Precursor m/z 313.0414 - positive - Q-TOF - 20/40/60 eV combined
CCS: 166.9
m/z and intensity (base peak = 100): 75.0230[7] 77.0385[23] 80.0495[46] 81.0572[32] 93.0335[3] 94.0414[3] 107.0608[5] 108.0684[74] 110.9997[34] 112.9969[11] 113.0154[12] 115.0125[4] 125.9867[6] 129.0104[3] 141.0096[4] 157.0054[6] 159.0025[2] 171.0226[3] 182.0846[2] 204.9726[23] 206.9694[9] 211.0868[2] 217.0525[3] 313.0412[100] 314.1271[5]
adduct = [M+H]+
formula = C13H13ClN2O3S
groups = methoxy; aniline nitrogen; sulfonamide; benzene ring; pyridine; aryl chloride
smiles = c1cc(C)cc(NS(=O)(=O)c2cc(Cl)ccc2OC)n1
